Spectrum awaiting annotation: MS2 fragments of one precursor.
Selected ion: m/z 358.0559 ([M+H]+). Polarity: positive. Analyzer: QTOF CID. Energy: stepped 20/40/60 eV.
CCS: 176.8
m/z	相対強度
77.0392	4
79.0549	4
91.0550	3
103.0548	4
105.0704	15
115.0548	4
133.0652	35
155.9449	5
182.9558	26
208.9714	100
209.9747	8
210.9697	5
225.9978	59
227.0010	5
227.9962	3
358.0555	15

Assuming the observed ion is [M+H]+, M is 358.0559 - 1.0073 = 357.0486 Da.
Elemental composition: C17H16BrN3O, +2.7 ppm, RDBE 11.
Assigned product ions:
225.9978 C8H9BrN3+, loss of C9H8O
208.9714 C8H6BrN2+, loss of C9H11NO
133.0652 C9H9O+, loss of C8H8BrN3
115.0548 C9H7+, loss of C8H10BrN3O
105.0704 C8H9+, loss of C9H8BrN3O
103.0548 C8H7+, loss of C9H10BrN3O
79.0549 C6H7+, loss of C11H10BrN3O
77.0392 C6H5+, loss of C11H12BrN3O; phenyl
Observed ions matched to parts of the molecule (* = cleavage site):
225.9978 *NCc1cn2ccc(Br)cc2n1
208.9714 *Cc1cn2ccc(Br)cc2n1
133.0652 *C1c2ccccc2CC1O
115.0548 *C1Cc2ccccc2C1*
Solution: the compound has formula C17H16BrN3O and SMILES c1cn2cc(CNC3c4ccccc4CC3O)nc2cc1Br.
